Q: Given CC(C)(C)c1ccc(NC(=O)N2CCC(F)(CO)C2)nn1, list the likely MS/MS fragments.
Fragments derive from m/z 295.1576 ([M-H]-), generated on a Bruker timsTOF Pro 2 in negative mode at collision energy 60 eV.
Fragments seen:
{"peakList": [[65.9992, 25], [78.0342, 30, "C5H4N-"], [78.0370, 21], [80.0508, 164, "C5H6N-"], [106.0652, 115, "C7H8N-"], [134.0354, 55, "C6H4N3O-"], [134.0721, 143, "C7H8N3-"], [135.0789, 299], [150.1033, 999, "C8H12N3-"], [161.0599, 50], [176.0874, 22]]}
